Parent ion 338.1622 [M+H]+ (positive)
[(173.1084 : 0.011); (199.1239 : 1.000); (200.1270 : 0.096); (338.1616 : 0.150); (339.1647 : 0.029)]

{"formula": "C18H19N5O2", "fragments": "199.1239 C13H15N2+", "rdbe": "12", "groups": "amide, benzene ring, pyrazole", "smiles": "Cc1cc(C)n(-c2ccc(C(C)NC(=O)c3c[nH]c(=O)cn3)cc2)n1", "instrument": "Bruker timsTOF Pro 2", "collision_energy": "20 eV", "ccs": "191.6"}
